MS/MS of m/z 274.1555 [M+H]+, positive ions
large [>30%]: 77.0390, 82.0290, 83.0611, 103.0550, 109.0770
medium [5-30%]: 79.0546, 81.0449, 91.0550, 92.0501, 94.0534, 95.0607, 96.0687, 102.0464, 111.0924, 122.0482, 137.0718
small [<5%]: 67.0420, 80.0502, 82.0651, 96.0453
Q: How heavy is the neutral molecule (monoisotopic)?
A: 273.1477
Q: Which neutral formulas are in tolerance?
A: C15H19N3O2 (+1.8 ppm), C12H23ClF3N (+4.1 ppm), C14H24ClNO2 (-4.9 ppm); 12 CHNOPSFCl formulas within 10 ppm
Q: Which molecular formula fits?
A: C15H19N3O2
Q: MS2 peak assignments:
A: 137.0718 C7H9N2O+, 122.0482 C6H6N2O+, 111.0924 C6H11N2+, 109.0770 C6H9N2+, 103.0550 C8H7+, 91.0550 C7H7+, 83.0611 C4H7N2+, 77.0390 C6H5+
Q: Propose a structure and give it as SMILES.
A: n1c(CC)c(C(=O)NC(CO)c2ccccc2)cn1C
Q: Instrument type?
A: Bruker timsTOF Pro 2
Q: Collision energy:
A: 60 eV
Q: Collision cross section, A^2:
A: 172.6
